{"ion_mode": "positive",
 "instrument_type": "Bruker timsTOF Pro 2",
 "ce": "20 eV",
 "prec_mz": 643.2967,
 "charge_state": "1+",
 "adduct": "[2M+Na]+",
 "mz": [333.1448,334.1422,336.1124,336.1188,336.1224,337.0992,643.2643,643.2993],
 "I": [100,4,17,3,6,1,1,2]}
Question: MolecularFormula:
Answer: C16H18N6O
